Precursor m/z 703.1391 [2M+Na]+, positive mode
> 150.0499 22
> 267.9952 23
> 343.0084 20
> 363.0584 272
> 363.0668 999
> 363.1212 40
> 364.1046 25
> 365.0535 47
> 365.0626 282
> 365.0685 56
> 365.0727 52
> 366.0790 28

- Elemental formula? C14H17ClN4O2S
- Instrument: Bruker timsTOF Pro 2
- Energy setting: 60 eV
- Collision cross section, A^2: 236.3
